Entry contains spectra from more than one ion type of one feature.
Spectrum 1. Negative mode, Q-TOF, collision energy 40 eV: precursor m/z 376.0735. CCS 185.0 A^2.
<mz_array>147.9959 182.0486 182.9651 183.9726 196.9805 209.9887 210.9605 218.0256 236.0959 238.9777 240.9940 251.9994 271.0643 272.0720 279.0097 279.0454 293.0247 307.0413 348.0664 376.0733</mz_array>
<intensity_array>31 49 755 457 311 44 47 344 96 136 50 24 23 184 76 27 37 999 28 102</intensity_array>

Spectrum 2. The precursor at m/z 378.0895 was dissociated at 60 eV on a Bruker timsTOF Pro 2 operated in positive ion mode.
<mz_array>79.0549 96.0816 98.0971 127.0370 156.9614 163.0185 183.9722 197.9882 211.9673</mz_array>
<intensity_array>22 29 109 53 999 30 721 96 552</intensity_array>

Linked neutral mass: 377.0808 from 376.0735 as [M-H]-, 377.0822 from 378.0895 as [M+H]+
formula: C17H17Cl2N5O
fragments: from the [M-H]- precursor, 307.0413 C15H13Cl2N2O-, 279.0097 C13H9Cl2N2O-, 238.9777 C10H5Cl2N2O-, 183.9726 C8H4Cl2N-, 182.9651 C8H3Cl2N-
smiles: O=C(c1cc2c(Cl)c(Cl)ccc2[nH]1)N1CCCC(Cn2ccnn2)C1
